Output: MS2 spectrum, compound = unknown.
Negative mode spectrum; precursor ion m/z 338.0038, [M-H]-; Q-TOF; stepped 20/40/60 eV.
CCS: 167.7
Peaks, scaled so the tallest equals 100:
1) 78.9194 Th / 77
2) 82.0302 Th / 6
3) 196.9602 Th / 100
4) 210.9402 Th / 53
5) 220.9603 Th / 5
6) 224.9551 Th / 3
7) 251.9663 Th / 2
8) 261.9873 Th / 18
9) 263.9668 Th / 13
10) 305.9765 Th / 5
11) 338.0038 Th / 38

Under [M-H]-, neutral M equals 338.0038 + 1.0073 = 339.0111 Da.
The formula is C14H14BrNO4 (+1.3 ppm, RDBE 8).
Going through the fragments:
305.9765 C13H9BrNO3-, loss of methanol (CH4O)
263.9668 C11H7BrNO2-, loss of C3H6O2 (methyl acetate or propionic acid)
261.9873 C12H9BrNO-, loss of C2H4O3
210.9402 C8H4BrO2-, loss of C6H9NO2
196.9602 C8H6BrO-, loss of C6H7NO3
82.0302 C4H4NO-, loss of C10H9BrO3
78.9194 Br-, loss of C14H13NO4; bromide
Possible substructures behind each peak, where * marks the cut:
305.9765 *C(=O)C1(NC(=O)C2COc3ccc(Br)cc32)CC1
196.9602 *C1COc2ccc(Br)cc21
Candidate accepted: O=C(NC1(C(=O)OC)CC1)C1COc2ccc(Br)cc21, C14H14BrNO4.
